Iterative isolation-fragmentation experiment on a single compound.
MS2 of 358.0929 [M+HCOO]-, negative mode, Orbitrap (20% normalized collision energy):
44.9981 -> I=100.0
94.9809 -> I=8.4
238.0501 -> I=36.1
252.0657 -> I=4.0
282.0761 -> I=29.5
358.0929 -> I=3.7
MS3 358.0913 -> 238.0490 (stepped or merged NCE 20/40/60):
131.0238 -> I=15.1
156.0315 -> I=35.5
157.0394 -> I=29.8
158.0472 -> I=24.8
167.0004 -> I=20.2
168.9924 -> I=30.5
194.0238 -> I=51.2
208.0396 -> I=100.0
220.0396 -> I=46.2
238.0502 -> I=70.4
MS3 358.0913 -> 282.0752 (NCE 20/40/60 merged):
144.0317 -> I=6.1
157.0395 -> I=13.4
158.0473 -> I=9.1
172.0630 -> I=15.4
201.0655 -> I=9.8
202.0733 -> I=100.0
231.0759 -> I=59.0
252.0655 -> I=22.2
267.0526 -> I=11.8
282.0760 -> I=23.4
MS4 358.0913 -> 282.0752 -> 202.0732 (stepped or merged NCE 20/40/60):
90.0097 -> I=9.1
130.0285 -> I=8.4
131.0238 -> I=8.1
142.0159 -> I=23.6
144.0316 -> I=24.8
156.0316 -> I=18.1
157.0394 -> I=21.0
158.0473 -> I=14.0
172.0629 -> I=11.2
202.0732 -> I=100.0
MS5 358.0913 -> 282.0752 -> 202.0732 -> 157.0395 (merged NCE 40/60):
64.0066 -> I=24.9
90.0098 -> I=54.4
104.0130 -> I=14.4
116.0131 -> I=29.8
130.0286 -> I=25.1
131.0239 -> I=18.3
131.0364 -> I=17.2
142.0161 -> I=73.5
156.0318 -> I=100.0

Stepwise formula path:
C13H17ClN5O5- -(C2H4O3)-> C11H13ClN5O2- -(C2H5ClO)-> C9H8N5O- -(C2H5O)-> C7H3N5-
Question: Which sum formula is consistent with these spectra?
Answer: C12H16ClN5O3
Question: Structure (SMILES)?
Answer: Clc1ncn(CC(O)CO)c2nc(N3CCOCC3)nc1-2
Question: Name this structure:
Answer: 3-[6-chloro-8-(4-morpholinyl)-3H-purin-3-yl]-1,2-propanediol
